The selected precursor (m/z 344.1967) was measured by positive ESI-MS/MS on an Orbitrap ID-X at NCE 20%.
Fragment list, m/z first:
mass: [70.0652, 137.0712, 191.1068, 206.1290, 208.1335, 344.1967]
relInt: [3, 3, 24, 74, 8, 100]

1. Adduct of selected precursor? [M+H]+
2. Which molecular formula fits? C19H25N3O3
3. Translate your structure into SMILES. COc1ccc(C2CCCN2Cc2n[nH]c3c2COCC3)c(OC)c1
